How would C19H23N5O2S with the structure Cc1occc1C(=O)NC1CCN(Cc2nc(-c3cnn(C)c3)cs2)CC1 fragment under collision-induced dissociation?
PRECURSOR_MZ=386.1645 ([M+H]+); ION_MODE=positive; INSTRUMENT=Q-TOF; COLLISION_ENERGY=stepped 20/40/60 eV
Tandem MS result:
# Large, above 30% of base peak
109.029, 386.166
# Medium, 5-30%
138.025, 178.044, 178.087, 221.129
# Small, below 5%
261.116
